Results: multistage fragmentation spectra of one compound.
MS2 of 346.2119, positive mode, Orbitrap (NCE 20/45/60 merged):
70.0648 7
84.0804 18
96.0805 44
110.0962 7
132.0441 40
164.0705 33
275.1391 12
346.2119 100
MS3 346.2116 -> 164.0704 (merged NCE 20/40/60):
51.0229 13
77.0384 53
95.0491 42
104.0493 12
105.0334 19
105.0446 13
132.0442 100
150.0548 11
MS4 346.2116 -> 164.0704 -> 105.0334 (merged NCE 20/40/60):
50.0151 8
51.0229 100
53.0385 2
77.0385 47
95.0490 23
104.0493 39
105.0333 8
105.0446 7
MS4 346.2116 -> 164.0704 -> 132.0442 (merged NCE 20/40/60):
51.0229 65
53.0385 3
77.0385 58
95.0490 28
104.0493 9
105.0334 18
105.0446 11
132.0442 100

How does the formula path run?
C19H28N3O3+ -(C10H18N2O)-> C9H10NO2+ -(C2H5NO)-> C7H5O+
C19H28N3O3+ -(C10H18N2O)-> C9H10NO2+ -(CH4O)-> C8H6NO+
adduct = [M+H]+
formula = C19H27N3O3
smiles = COC(=O)c1ccccc1NC(=O)CN1CCC(N2CCCC2)CC1
